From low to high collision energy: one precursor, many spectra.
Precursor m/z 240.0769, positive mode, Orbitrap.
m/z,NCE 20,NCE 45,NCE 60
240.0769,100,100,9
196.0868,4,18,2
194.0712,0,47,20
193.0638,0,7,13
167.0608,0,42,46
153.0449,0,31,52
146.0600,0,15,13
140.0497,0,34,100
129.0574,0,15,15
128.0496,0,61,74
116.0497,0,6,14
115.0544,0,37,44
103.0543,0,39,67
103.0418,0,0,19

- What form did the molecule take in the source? [M+H]+
- Note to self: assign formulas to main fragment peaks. 196.0868 C12H10N3+; 194.0712 C12H8N3+; 193.0638 C12H7N3+
- Write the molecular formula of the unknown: C13H9N3O2
- Assigned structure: O=C(O)c1cc2nccc(-c3ccccc3)n2n1
